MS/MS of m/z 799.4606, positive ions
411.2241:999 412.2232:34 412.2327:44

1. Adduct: [2M+Na]+
2. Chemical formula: C22H32N2O4
3. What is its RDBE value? 8
4. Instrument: Bruker timsTOF Pro 2
5. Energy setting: 60 eV
6. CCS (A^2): 277.9
